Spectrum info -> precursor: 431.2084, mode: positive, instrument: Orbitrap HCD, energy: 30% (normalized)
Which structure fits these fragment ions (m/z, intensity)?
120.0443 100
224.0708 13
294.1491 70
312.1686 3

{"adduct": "[M+H]+", "candidate_formulas": "C22H35FO3S2 (-0.1 ppm), C25H26N4O3 (+1.5 ppm), C21H31FO8 (+1.9 ppm), C19H27N8O2P (+3.9 ppm), C23H23FN8 (-4.3 ppm); 69 CHNOPSFCl formulas within 5 ppm", "formula": "C25H26N4O3", "smiles": "CCCCCOc1ccc(C2Nc3ccccc3C(=O)N2NC(=O)c2ccncc2)cc1"}
